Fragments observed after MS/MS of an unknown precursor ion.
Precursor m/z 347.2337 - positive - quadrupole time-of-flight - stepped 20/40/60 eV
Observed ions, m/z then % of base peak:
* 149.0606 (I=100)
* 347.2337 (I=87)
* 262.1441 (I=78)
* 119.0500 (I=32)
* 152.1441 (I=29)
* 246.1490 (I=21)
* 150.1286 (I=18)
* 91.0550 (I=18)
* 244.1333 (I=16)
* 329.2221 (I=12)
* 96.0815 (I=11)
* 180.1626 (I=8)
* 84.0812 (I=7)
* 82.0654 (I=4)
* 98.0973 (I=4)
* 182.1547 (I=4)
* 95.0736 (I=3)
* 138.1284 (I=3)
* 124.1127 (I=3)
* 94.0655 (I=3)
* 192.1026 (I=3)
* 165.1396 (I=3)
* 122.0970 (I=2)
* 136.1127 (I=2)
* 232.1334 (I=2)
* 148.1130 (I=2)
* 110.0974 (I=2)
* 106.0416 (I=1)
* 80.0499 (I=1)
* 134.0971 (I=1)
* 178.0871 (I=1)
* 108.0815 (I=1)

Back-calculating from [M+H]+, 347.2337 - 1.0073 yields a neutral mass of 346.2264 Da.
Within 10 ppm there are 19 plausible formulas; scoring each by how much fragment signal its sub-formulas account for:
C13H30N8OS +0.3 ppm, 79%
C20H30N2O3 +2.3 ppm, 100%
C15H31ClN6O +4.7 ppm, 87%
Scoring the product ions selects C20H30N2O3 (mass error +2.3 ppm, RDBE 7).
Fragment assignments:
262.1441 C15H20NO3+, loss of piperidine (C5H11N)
246.1490 C15H20NO2+, loss of C5H11NO
152.1441 C10H18N+, loss of C10H13NO3
150.1286 C10H16N+, loss of C10H15NO3
149.0606 C9H9O2+, loss of C11H22N2O
119.0500 C8H7O+, loss of C12H24N2O2
91.0550 C7H7+, loss of C13H24N2O3; benzyl/tropylium
Fragmentation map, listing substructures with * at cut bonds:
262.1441 *CC1(O)CCN(Cc2cccc(C(=O)OC)c2)CC1
246.1490 *CC1(*)CCN(Cc2cccc(C(=O)OC)c2)CC1
149.0606 *Cc1cccc(C(=O)OC)c1
119.0500 *Cc1cccc(C(*)=O)c1
Compound: COC(=O)c1cccc(CN2CCC(O)(CN3CCCCC3)CC2)c1; Formula: C20H30N2O3
